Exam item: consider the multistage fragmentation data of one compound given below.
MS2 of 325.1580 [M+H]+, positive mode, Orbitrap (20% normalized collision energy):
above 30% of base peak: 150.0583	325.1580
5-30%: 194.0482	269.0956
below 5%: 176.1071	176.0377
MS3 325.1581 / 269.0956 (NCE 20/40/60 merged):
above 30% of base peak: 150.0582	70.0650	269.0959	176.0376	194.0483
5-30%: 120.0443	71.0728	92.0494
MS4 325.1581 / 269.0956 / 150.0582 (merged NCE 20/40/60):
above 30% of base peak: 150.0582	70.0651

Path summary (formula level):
C16H25N2O3S+, minus C4H8 gives C12H17N2O3S+, minus C7H5NO gives C5H12NO2S+
Which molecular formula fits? C16H24N2O3S. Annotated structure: CC(C)(C)c1ccc(NC(=O)N2CCC(S(C)(=O)=O)C2)cc1.
